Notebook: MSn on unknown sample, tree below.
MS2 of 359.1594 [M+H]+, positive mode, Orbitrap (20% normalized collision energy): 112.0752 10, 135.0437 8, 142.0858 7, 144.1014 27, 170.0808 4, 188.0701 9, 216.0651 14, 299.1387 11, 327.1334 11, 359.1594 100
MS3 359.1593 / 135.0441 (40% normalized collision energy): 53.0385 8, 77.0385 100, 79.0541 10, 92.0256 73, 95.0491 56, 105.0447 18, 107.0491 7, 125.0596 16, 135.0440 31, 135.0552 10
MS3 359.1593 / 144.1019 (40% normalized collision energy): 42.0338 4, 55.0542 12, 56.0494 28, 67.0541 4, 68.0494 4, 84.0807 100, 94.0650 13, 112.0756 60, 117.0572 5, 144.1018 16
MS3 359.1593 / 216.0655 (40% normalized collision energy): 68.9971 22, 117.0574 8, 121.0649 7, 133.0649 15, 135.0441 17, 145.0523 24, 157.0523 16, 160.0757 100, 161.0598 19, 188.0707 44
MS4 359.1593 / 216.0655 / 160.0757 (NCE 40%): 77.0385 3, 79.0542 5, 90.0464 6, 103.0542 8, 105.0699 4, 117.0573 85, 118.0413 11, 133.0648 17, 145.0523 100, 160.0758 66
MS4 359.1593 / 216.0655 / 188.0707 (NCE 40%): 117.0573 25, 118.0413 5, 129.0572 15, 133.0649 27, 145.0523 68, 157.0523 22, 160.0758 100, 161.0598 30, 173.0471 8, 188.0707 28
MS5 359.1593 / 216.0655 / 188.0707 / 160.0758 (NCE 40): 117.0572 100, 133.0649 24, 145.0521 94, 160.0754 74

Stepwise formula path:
C19H23N2O5+, minus C11H16N2O3 gives C8H7O2+
C19H23N2O5+, minus C12H9NO3 gives C7H14NO2+
C19H23N2O5+, minus C7H13NO2 gives C12H10NO3+, minus C2O2 gives C10H10NO+
C19H23N2O5+, minus C7H13NO2 gives C12H10NO3+, minus CO gives C11H10NO2+, minus CO gives C10H10NO+
Q: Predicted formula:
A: C19H22N2O5
Q: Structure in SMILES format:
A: C1CN(C(=O)Cc2cc(-c3ccc(OC)cc3)on2)CCC1C(=O)OC
